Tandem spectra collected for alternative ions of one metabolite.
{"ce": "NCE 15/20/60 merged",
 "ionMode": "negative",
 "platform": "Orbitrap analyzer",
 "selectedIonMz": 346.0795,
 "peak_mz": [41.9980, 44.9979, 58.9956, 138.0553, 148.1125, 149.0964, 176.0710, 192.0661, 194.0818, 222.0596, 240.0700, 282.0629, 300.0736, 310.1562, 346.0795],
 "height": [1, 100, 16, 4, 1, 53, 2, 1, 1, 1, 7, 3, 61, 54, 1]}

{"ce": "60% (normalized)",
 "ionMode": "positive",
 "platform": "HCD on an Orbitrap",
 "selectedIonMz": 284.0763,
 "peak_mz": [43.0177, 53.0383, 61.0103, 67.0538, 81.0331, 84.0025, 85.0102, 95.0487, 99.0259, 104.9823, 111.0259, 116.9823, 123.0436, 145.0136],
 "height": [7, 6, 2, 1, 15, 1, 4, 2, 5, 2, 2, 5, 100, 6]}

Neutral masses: 301.0813 from 346.0795 as [M+HCOO]-, 301.0796 from 284.0763 as [M+H-H2O]+.
What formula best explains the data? C13H19NO3S2
Assign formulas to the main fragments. from the [M+HCOO]- precursor, 300.0736 C13H18NO3S2-, 240.0700 C11H14NO3S-, 58.9956 C2H3S-
Proposed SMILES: Cc1cc(C(=O)NCC2(O)CSCCSC2)c(C)o1
